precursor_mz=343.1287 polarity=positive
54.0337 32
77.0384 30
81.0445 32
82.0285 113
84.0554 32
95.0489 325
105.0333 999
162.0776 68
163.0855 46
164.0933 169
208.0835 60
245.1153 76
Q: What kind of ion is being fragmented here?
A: [M+H]+
Q: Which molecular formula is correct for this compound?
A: C18H18N2O5
Q: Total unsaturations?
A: 11
Q: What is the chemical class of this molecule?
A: Carboxylic acids and derivatives / Amino acids, peptides, and analogues
Q: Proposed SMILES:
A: CCOC(=O)C(Cc1ccc([N+](=O)[O-])cc1)NC(=O)c1ccccc1
Q: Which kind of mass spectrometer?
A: Orbitrap ID-X
Q: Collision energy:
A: 60% (normalized)
